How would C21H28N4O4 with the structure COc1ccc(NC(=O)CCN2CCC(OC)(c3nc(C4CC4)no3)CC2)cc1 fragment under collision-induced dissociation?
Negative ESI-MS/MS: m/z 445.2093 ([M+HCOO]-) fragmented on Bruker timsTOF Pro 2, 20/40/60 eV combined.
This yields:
# faint (<5%)
343.141 [C17H19N4O4-] / 190.097 [C10H12N3O-] / 367.175 [C20H23N4O3-]
# moderate (5-30%)
134.024 [C7H4NO2-]
# intense (>30%)
399.203 [C21H27N4O4-] / 384.182
